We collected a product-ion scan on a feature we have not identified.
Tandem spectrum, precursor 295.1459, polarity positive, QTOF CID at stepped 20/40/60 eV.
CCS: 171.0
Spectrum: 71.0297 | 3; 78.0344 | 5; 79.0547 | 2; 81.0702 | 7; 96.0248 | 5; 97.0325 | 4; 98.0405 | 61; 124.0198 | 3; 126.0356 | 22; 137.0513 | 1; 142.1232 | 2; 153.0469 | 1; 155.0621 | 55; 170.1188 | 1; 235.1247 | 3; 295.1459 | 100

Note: [M+H]+ assumed; M = 295.1459 - 1.0073 = 294.1386 Da.
Accurate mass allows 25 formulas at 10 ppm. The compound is C15H19FN2O3 (+2.2 ppm, 7 rings plus double bonds).
Fragment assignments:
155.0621 C7H8FN2O+, loss of C8H12O2
126.0356 C6H5FNO+, loss of C9H15NO2
98.0405 C5H5FN+, loss of C10H15NO3
97.0325 C5H4FN+, loss of C10H16NO3
96.0248 C5H3FN+, loss of C10H17NO3
81.0702 C6H9+, loss of C9H11FN2O3
78.0344 C5H4N+, loss of C10H16FNO3
Compound: methyl 1-(N-methyl-5-fluoropyridine-3-amido)cyclohexane-1-carboxylate. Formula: C15H19FN2O3. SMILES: COC(=O)C1(N(C)C(=O)c2cncc(F)c2)CCCCC1.
